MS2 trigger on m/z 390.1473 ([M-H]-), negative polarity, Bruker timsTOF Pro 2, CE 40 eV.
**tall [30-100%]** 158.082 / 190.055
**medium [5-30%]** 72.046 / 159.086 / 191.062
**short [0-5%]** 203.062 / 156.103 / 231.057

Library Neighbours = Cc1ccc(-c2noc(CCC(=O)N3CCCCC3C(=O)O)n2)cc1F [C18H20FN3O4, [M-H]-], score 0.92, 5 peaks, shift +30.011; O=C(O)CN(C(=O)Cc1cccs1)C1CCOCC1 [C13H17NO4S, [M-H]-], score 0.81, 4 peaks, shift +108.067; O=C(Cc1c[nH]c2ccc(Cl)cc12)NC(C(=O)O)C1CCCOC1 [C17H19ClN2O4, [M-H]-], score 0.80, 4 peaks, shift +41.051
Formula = C19H22FN3O5
Smiles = Cc1ccc(-c2noc(CCC(=O)N(CC(=O)O)C3CCOCC3)n2)cc1F
Name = 2-{3-[3-(3-fluoro-4-methylphenyl)-1,2,4-oxadiazol-5-yl]-N-(oxan-4-yl)propanamido}acetic acid
